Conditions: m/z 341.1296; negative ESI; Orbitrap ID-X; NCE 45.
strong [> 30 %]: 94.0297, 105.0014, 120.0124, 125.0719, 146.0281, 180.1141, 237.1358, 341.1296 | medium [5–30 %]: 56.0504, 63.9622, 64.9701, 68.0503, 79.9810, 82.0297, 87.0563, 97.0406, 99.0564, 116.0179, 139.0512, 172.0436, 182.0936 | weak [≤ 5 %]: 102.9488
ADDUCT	[M-H]-
FORMULA	C14H22N4O4S
GROUPS	sulfonamide, piperidine, pyrimidine
SMILES	Cn1cc(N2CCC(NS(=O)(=O)C3CC3)CC2)c(=O)n(C)c1=O
